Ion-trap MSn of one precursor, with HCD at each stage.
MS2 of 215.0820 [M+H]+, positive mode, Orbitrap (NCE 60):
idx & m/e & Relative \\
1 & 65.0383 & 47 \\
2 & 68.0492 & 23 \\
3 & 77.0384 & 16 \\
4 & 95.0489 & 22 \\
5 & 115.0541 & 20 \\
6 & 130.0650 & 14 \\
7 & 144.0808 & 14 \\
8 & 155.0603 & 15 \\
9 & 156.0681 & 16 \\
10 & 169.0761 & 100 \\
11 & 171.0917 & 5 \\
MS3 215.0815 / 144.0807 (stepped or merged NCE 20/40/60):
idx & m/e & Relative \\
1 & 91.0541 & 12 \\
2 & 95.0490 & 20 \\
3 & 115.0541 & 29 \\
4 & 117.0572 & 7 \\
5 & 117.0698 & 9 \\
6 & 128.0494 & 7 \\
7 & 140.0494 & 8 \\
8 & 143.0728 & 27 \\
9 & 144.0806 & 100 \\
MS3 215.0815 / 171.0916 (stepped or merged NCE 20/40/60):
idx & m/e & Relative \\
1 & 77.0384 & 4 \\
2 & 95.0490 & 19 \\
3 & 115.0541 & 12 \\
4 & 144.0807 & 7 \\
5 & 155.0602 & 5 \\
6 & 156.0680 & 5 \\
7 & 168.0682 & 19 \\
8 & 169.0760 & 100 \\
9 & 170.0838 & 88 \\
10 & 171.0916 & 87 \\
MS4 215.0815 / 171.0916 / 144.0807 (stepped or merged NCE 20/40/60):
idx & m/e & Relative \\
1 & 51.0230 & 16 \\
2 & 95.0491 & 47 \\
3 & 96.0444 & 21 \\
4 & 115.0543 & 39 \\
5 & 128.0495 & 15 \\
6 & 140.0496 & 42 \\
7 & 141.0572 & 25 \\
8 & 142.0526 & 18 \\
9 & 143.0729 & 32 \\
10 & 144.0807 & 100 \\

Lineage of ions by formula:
C12H11N2O2+, minus CO2 gives C11H11N2+, minus CHN gives C10H10N+
- Give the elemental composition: C12H10N2O2
- Chemical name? 4-(6-METHYLPYRIDAZIN-3-YL)BENZOIC ACID
- Deduced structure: Cc1ccc(-c2ccc(C(=O)O)cc2)nn1
